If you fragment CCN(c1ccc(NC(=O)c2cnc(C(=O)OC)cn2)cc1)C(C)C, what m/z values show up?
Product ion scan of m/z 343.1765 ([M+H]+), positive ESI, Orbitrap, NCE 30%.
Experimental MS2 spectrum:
major [> 30 %] | 301.1299 [C15H17N4O3+]	300.1220 [C15H16N4O3+]	283.1191 [C15H15N4O2+]	136.0991 [C8H12N2+]
moderate [5–30 %] | 343.1757 [C18H23N4O3+]	285.0980 [C14H13N4O3+]	272.0906 [C13H12N4O3+]	241.1084 [C13H13N4O+]	228.0578	151.0750	150.1021	146.0233	135.0913 [C8H11N2+]	123.0914	97.0644
